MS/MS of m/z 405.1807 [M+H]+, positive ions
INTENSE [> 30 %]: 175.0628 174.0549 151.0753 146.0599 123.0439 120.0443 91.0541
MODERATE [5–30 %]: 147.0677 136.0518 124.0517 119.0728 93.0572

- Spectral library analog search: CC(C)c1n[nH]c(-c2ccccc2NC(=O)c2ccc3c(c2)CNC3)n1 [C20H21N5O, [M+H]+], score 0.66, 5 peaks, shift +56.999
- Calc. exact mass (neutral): 404.1736
- Formula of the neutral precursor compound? C24H24N2O4
- Looking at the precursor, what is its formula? C24H25N2O4+
- Annotated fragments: 175.0628 C10H9NO2+, 151.0753 C9H11O2+, 146.0599 C9H8NO+, 120.0443 C7H6NO+, 91.0541 C7H7+
- Diagnostic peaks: 91.0541 = benzyl/tropylium
- What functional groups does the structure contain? amide, methoxy, benzene ring
- Give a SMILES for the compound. COc1ccc(OC(C)C(=O)Nc2ccccc2C(=O)NCc2ccccc2)cc1
- Instrument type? Orbitrap ID-X
- Energy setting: NCE 60%
